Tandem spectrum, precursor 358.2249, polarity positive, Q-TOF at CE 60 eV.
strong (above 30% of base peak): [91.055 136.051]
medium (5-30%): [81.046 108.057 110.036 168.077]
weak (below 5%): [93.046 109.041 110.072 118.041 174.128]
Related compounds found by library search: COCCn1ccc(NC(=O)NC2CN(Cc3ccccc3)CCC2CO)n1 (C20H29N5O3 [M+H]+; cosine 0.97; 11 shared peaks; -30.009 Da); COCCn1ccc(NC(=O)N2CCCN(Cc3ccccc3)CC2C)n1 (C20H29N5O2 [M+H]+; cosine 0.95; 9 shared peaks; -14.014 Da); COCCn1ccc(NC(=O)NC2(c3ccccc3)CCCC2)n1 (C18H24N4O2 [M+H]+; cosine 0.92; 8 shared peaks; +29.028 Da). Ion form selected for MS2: [M+H]+. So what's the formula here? C19H27N5O2. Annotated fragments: 168.077 C7H10N3O2+; 136.051 C6H6N3O+; 110.036 C4H4N3O+; 91.055 C7H7+; 81.046 C4H5N2+. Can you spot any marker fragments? 91.055 = benzyl/tropylium. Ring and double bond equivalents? 9. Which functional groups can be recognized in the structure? methoxy; tertiary amine; urea; benzene ring; piperidine; pyrazole. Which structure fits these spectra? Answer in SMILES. C(=O)(Nc1ccn(CCOC)n1)NC1CCN(Cc2ccccc2)CC1. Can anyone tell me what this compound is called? 1-(1-benzylpiperidin-4-yl)-3-[1-(2-methoxyethyl)-1H-pyrazol-3-yl]urea.
